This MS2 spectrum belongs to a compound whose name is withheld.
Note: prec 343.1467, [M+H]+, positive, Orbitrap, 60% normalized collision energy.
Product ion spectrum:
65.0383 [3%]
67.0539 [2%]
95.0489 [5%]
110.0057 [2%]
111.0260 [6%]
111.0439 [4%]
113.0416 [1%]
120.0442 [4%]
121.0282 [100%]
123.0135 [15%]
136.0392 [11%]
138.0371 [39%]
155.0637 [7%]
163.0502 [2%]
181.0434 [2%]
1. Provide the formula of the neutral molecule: C19H22N2O2S
2. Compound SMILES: CCc1ccc(C=NNC(=O)c2ccc(OC3CCCC3)cc2)s1
